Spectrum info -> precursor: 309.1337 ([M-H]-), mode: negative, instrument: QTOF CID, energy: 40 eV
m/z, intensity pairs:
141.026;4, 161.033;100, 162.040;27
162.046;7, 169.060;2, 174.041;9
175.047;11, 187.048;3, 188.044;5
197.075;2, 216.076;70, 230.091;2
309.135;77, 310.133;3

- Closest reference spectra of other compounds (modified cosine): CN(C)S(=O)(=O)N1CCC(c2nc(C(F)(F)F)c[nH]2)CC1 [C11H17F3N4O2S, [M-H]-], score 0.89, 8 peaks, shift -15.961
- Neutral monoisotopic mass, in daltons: 310.1405
- Which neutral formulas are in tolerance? C15H17F3N4 (+1.4 ppm), C9H19F5N4O2 (-5.9 ppm), C14H27FO2S2 (-8.6 ppm); 32 CHNOPSFCl formulas within 10 ppm
- Determine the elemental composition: C15H17F3N4
- Note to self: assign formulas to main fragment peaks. 216.076 C9H9F3N3-; 175.047 C7H6F3N2-; 174.041 C7H5F3N2-; 162.040 C6H5F3N2-; 161.033 C6H4F3N2-
- Which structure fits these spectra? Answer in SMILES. FC(F)(F)c1c[nH]c(C2CCN(Cc3cccnc3)CC2)n1
